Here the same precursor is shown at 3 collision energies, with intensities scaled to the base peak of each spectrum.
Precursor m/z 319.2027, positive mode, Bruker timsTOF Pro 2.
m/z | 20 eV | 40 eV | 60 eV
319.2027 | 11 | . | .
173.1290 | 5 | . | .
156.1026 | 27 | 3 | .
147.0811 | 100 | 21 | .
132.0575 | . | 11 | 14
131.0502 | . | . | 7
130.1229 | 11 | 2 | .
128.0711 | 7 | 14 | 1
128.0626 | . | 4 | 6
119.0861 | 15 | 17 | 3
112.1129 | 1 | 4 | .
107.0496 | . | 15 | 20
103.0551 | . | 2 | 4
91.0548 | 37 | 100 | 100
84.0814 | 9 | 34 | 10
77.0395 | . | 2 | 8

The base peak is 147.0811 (C10H11O+) when the collision energy is low and 91.0548 (C7H7+) when it is high.
1. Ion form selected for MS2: [M+H]+
2. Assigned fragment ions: 156.1026 C8H14NO2+, 147.0811 C10H11O+, 132.0575 C9H8O+, 130.1229 C7H16NO+, 128.0711 C6H10NO2+, 119.0861 C9H11+, 107.0496 C7H7O+, 91.0548 C7H7+
3. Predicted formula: C18H26N2O3
4. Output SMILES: N1(C(=O)NCc2ccccc2OCC=C)CCC(OCC)CC1
